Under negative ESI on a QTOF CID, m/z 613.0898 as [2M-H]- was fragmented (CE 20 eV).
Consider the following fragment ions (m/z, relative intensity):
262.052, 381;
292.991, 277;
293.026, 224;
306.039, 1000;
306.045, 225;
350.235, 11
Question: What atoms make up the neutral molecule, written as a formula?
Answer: C12H12F3NO3S
Question: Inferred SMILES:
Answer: Cc1cscc1C(=O)N1CCC(C(=O)O)(C(F)(F)F)C1
Question: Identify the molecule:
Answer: 1-(4-methylthiophene-3-carbonyl)-3-(trifluoromethyl)pyrrolidine-3-carboxylic acid
